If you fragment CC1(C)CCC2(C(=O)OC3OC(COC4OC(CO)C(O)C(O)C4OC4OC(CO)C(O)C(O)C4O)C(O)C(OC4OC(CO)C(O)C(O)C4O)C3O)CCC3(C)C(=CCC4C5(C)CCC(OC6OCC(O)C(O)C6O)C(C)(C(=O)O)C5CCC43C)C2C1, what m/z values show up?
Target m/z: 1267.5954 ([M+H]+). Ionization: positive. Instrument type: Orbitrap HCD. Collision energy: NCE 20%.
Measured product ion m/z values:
strong (>30%): 325.1134 145.0493 163.0595 85.0285 127.0388
